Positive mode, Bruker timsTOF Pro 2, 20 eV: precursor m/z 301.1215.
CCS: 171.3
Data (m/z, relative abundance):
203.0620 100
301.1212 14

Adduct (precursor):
[M+H]+
Molecular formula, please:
C14H13FN6O
Assigned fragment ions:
203.0620 C11H8FN2O+
Give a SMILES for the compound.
Cc1c(C(=O)Nc2nncn2C)cnn1-c1ccccc1F
Identify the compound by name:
1-(2-fluorophenyl)-5-methyl-N-(4-methyl-4H-1,2,4-triazol-3-yl)-1H-pyrazole-4-carboxamide
